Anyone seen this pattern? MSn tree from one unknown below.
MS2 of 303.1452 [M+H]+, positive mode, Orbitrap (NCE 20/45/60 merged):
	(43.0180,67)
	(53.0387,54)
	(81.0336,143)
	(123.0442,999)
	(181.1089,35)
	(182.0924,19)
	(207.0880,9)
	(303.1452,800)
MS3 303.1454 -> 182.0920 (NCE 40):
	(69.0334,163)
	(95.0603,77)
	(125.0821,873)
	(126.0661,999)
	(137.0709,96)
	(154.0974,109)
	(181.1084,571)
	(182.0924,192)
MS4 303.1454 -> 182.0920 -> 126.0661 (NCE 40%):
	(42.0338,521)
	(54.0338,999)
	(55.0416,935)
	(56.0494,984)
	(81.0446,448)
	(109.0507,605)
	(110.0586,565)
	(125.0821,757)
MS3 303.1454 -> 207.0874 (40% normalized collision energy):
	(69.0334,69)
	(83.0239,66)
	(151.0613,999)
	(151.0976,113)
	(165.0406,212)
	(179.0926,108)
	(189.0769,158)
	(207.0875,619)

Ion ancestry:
C15H19N4O3+ -(C6H8O)-> C9H11N4O2+
Provide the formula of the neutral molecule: C15H18N4O3. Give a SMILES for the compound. N1C(=O)C(C)Cc2c(NC(=O)c3cc(C)oc3C)nn(C)c21.
